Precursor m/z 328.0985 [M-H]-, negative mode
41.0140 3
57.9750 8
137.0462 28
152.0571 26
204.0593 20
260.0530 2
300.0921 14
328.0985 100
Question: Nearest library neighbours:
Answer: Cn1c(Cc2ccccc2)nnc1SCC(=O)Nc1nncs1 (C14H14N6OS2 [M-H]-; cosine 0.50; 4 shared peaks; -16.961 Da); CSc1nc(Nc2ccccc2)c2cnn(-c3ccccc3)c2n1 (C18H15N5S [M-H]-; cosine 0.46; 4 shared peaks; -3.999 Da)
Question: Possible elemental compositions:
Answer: C14H15N7OS (-0.3 ppm), C16H18F3NOS (-1.0 ppm), C11H21F2N3O2S2 (+4.4 ppm), C13H19F4NO2S (-4.5 ppm); 31 CHNOPSFCl formulas within 5 ppm
Question: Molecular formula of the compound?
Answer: C14H15N7OS
Question: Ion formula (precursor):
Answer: C14H14N7OS-
Question: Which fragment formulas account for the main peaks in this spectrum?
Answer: 204.0593 C10H10N3S-
Question: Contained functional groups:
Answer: amide; benzene ring
Question: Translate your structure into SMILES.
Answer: CC(C(=O)Nc1nnc(CCc2ccccc2)s1)n1cnnn1
Question: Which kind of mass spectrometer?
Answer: Orbitrap ID-X
Question: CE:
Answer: NCE 20
